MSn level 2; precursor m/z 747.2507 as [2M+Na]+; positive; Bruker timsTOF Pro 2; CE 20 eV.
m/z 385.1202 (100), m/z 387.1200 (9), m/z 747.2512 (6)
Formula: C18H22N2O4S
